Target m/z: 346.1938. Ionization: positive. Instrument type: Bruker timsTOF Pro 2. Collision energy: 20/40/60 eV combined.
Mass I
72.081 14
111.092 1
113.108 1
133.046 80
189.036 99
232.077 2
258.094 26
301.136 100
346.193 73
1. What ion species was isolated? [M+H]+
2. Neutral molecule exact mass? 345.1853
3. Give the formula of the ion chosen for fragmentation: C19H25FN3O2+
4. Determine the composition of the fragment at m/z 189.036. C11H6FO2+
5. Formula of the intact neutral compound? C19H24FN3O2
6. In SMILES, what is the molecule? C1CN(C(=O)c2ccc(-c3ccc(F)cc3)o2)CCN1CCN(C)C
